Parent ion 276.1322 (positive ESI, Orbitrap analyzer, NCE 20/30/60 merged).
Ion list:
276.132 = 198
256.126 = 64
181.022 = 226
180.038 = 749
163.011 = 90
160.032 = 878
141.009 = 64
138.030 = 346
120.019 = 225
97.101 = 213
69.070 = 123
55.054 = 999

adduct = [M+H]+
formula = C12H16F3N3O
fragments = 181.022 C8H3F2N2O+; 69.070 C5H9+; 55.054 C4H7+
smiles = CC(C)C1CC(NC(=O)c2[nH]ncc2C(F)(F)F)C1
